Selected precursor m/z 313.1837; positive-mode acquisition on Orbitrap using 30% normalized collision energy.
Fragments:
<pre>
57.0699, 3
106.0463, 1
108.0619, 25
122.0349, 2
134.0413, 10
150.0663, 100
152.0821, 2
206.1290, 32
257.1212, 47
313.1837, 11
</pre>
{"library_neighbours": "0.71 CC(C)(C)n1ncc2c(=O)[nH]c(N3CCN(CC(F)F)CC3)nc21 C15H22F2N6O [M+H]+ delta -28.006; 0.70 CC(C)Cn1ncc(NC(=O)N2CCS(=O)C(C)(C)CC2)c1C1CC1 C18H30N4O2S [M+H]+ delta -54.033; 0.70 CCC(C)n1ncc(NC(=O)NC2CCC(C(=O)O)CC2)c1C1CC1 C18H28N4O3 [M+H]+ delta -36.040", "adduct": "[M+H]+", "candidate_formulas": "C10H28N6OS2 (-0.6 ppm), C15H22F2N4O (+0.8 ppm), C15H30F2S2 (+2.3 ppm), C18H21FN4 (+4.5 ppm); 13 CHNOPSFCl formulas within 5 ppm", "formula": "C15H22F2N4O", "fragments": "257.1212 C11H15F2N4O+, 206.1290 C11H16N3O+, 150.0663 C7H8N3O+, 134.0413 C5H6F2NO+, 108.0619 C4H8F2N+", "smiles": "CCC(C)n1ncc(NC(=O)N2CCC(F)(F)C2)c1C1CC1"}
